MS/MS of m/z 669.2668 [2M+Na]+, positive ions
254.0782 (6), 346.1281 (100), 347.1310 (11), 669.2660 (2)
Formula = C17H17N5O2
Fragments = 346.1281 C17H17N5NaO2+
Instrument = Bruker timsTOF Pro 2
Collision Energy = stepped 20/40/60 eV
Ccs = 248.1
